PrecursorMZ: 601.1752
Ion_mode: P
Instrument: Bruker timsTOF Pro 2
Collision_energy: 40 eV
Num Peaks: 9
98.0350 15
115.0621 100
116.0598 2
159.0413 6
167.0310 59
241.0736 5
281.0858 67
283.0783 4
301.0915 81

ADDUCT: [2M+H]+
NEUTRAL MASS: 300.0834
PRECURSOR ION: C24H23F6N8O4+
FRAGMENTS: 115.0621 C3H7N4O+, 98.0350 C3H4N3O+
FORMULA: C12H11F3N4O2
RDBE: 8
GROUPS: amide; benzene ring; trifluoromethyl
SMILES: c1cc(CC(=O)NCc2n[nH]c(=O)[nH]2)ccc1C(F)(F)F
